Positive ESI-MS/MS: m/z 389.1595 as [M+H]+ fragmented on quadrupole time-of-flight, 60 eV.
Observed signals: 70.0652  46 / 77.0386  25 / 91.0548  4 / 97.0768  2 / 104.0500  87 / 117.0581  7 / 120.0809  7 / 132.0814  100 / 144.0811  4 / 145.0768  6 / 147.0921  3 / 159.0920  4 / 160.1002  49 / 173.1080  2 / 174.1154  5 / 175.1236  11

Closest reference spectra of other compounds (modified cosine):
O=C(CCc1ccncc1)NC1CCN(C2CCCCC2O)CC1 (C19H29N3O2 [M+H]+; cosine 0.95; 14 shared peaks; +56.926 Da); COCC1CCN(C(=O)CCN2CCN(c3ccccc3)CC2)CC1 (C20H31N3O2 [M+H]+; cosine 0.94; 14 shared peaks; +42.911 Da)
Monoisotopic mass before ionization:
388.1511
What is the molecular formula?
C20H19F3N4O
Note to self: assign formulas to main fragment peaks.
104.0500 C7H6N+; 77.0386 C6H5+; 70.0652 C4H8N+
SMILES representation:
C1CN(c2ccccc2)CCN1Cc1nc(-c2cccc(C(F)(F)F)c2)no1
